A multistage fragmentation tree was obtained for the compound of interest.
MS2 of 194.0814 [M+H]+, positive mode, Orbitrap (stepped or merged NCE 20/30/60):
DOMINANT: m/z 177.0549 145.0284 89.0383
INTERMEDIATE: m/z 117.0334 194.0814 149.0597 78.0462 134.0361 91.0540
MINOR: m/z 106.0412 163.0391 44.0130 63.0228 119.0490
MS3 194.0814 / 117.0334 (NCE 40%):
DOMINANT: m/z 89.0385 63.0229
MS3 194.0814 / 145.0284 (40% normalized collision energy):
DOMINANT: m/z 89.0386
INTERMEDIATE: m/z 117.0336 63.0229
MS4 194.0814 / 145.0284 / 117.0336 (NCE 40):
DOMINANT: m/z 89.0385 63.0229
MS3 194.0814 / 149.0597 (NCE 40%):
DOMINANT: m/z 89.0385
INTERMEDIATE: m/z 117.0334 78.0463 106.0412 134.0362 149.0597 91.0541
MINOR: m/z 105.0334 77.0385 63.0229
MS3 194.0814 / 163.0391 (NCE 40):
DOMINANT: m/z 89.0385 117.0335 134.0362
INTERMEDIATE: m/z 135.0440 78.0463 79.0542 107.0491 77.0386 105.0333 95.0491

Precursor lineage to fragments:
C10H12NO3+, minus C2H7NO2 gives C8H5O+
C10H12NO3+, minus CH7NO gives C9H5O2+, minus CO gives C8H5O+
C10H12NO3+, minus CH3NO gives C9H9O2+
C10H12NO3+, minus CH5N gives C9H7O3+
Question: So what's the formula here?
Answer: C10H11NO3
Question: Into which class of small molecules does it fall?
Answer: Hydroxycinnamic acids and derivatives
Question: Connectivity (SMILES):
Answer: COc1cc(C=CC(N)=O)ccc1O
Question: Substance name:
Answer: Ferulamide
Question: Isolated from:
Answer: Hypecoum imberbe
